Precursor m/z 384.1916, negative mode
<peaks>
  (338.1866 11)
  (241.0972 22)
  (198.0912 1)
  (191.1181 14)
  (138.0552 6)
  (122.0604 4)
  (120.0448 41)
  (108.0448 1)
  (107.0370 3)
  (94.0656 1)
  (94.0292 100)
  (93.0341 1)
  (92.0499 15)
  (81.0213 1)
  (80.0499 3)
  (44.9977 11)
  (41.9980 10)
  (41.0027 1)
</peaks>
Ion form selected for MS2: [M+HCOO]-. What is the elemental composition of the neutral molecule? C20H25N3O2. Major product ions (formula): 241.0972 C14H13N2O2-, 120.0448 C7H6NO-, 94.0292 C5H4NO-. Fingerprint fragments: 41.9980 = cyanate. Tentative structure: CCc1ccc(NC(=O)c2ccc(=O)n(CCN3CCCC3)c2)cc1. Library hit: N-(4-ETHYLPHENYL)-6-OXO-1-[2-(PYRROLIDIN-1-YL)ETHYL]-1,6-DIHYDROPYRIDINE-3-CARBOXAMIDE. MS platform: Orbitrap ID-X. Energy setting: 60% (normalized).
